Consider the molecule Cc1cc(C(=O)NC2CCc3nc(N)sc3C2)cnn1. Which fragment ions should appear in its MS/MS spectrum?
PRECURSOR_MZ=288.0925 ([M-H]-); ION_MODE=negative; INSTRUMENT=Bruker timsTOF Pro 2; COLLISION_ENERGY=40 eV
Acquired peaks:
strong (>30%): 93.046 [C5H5N2-]
medium (5-30%): 151.034 [C7H7N2S-] 162.067 [C8H8N3O-]
weak (<5%): 117.046
